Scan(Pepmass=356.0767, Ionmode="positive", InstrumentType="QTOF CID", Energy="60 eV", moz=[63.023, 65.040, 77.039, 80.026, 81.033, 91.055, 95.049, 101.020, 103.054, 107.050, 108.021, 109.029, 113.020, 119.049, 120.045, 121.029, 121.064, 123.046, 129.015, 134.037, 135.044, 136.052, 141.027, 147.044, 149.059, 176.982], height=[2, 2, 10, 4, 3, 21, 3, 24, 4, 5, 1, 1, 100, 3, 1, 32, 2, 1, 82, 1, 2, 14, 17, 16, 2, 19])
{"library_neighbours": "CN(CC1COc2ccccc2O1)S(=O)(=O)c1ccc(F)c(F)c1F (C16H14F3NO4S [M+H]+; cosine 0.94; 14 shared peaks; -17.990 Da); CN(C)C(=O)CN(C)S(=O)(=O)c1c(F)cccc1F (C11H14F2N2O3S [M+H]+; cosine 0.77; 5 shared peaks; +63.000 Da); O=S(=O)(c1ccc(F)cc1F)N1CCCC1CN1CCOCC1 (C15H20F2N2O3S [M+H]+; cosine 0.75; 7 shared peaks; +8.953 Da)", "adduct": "[M+H]+", "candidate_formulas": "C16H15F2NO4S (+1.2 ppm), C9H10ClF4N9 (+2.9 ppm), C22H13NO2S (+7.7 ppm), C13H17Cl2F2N3O2 (+8.0 ppm), C10H14N9O2PS (-9.7 ppm); 110 CHNOPSFCl formulas within 10 ppm", "formula": "C16H15F2NO4S", "fragments": "121.029 C7H5O2+; 113.020 C6H3F2+; 91.055 C7H7+", "smiles": "C(C1COc2ccccc2O1)N(C)S(=O)(=O)c1ccc(F)cc1F"}
